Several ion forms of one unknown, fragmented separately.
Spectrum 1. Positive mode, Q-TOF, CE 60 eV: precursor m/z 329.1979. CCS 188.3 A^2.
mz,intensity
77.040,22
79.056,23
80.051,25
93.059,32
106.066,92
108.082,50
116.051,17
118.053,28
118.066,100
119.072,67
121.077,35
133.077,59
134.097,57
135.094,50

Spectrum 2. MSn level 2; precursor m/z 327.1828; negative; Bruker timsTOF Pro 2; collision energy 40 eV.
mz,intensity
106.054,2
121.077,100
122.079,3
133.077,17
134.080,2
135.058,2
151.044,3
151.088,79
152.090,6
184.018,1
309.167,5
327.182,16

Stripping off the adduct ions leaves 328.1906 from 329.1979 as [M+H]+, 328.1901 from 327.1828 as [M-H]-.
FORMULA: C18H24N4O2
FRAGMENTS: from the [M+H]+ precursor, 135.094 C8H11N2+; 134.097 C9H12N+; 133.077 C8H9N2+; 118.066 C8H8N+; 106.066 C7H8N+
SMILES: C(C)c1cnccc1C(C)NC(=O)c1c[nH]nc1C1CCOCC1
